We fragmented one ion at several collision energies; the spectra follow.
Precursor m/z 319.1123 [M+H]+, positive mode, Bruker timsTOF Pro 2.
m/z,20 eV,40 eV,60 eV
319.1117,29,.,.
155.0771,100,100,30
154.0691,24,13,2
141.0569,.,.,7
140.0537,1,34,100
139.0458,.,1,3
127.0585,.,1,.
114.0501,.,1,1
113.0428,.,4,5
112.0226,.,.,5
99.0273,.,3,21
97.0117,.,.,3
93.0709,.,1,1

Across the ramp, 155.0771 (C8H13NS+) is the base peak at the low end and 140.0537 (C7H10NS+) at the high end.
1. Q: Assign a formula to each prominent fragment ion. 155.0771 C8H13NS+; 154.0691 C8H12NS+; 140.0537 C7H10NS+
2. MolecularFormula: C16H18N2O3S
3. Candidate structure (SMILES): CC(C)(C)c1csc(COc2cccc3c2NC(=O)CO3)n1
